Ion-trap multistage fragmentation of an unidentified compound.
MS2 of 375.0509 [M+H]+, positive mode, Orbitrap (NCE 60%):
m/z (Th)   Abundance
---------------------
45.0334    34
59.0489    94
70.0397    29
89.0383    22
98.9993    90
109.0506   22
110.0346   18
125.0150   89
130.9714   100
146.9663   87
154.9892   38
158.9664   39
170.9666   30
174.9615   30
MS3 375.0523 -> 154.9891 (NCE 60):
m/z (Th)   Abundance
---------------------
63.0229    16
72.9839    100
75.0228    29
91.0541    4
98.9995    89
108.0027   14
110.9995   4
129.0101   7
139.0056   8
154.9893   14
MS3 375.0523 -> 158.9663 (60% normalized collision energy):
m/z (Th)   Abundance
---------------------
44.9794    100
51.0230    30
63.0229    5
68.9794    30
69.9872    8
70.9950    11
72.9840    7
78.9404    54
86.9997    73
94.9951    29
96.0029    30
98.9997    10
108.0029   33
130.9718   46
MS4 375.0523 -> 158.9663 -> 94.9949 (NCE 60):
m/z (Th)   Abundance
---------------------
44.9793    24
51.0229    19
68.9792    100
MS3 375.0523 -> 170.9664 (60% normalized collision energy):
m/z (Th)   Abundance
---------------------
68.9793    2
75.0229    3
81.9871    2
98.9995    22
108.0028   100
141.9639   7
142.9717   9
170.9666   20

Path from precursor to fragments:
C13H16ClN4O5S+ -(C7H12N4O4)-> C6H4ClOS+
C13H16ClN4O5S+ -(C6H12N4O4)-> C7H4ClOS+
Question: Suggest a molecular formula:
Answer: C13H15ClN4O5S
Question: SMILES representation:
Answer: COCCOc1ccc(Cl)cc1S(=O)(=O)NC(=O)Cn1cncn1
